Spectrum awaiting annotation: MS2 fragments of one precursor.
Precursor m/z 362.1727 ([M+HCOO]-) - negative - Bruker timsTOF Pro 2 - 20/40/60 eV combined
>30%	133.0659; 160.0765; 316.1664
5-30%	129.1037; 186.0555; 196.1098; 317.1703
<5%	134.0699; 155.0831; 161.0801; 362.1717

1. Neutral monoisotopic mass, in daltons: 317.1739
2. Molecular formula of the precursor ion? C18H24N3O5-
3. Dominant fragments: 316.1664 C17H22N3O3-; 186.0555 C11H8NO2-; 160.0765 C10H10NO-; 133.0659 C9H9O-; 129.1037 C6H13N2O-
4. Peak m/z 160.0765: C10H10NO-
5. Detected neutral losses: CH2O2 (formic acid from the adduct) to 316.1664
6. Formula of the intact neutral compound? C17H23N3O3
7. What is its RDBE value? 8
8. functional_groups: amide; urea; benzene ring; furan
9. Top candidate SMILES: Cc1c(CNC(=O)NCCNC(=O)C(C)C)oc2ccccc12
